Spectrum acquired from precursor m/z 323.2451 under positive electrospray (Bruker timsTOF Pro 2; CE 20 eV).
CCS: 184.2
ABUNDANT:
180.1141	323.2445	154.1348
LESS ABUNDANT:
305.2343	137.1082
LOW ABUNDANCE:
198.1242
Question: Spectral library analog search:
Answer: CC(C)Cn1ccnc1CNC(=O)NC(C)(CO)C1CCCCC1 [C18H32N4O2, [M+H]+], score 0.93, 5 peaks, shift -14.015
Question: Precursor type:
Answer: [M+H]+
Question: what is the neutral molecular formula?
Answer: C17H30N4O2
Question: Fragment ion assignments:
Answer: 305.2343 C17H29N4O+, 180.1141 C9H14N3O+, 154.1348 C8H16N3+
Question: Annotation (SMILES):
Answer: CC(C)Cn1ccnc1CNC(=O)NCC1(O)CCCCCC1
Question: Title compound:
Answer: 1-[(1-hydroxycycloheptyl)methyl]-3-{[1-(2-methylpropyl)-1H-imidazol-2-yl]methyl}urea
